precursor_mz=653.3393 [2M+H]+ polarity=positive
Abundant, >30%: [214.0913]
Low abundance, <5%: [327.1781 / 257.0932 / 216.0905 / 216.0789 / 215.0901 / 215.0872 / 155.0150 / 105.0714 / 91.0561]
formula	C16H26N2O3S
fragments	214.0913 C10H16NO2S+
rdbe	5
groups	sulfone; urea; benzene ring
smiles	S(=O)(=O)(CC(C)NC(=O)NC(C)(C)CC)c1ccc(C)cc1
name	1-[1-(4-methylbenzenesulfonyl)propan-2-yl]-3-(2-methylbutan-2-yl)urea
instrument	Bruker timsTOF Pro 2
collision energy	40 eV
ccs	259.0
